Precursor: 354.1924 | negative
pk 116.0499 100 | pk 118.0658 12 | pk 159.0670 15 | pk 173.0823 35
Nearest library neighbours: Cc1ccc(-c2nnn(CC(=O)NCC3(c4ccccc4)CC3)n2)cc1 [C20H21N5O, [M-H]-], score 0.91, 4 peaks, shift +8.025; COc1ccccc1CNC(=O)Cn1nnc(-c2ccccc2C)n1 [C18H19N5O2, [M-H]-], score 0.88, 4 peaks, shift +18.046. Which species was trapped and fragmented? [M-H]-. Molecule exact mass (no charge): 355.2008. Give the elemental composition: C19H25N5O2. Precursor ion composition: C19H24N5O2-. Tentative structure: C12(CCCC1NC(=O)Cn1nnc(-c3ccc(C)cc3)n1)CCOCC2. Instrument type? Orbitrap ID-X. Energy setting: NCE 20/30/60 merged.
